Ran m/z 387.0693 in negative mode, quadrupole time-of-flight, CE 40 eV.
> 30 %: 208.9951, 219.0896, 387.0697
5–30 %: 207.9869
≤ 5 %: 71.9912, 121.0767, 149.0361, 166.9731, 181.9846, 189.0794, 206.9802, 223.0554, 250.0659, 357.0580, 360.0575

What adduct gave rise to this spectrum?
[M-H]-
Q: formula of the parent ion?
C18H16ClN4O2S-
Fragment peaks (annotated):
360.0575 C17H15ClN3O2S-; 208.9951 C9H6ClN2S-
What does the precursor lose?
CHN (hydrogen cyanide) to 360.0575
Suggest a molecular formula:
C18H17ClN4O2S
How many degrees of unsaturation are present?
12
Please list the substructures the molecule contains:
amide; benzene ring; pyrazole; thiazole; aryl chloride
What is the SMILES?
Cn1nccc1C1OCCC1C(=O)Nc1nc(-c2ccc(Cl)cc2)cs1
Can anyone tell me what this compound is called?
(2R,3R)-N-[4-(4-chlorophenyl)-1,3-thiazol-2-yl]-2-(1-methyl-1H-pyrazol-5-yl)oxolane-3-carboxamide
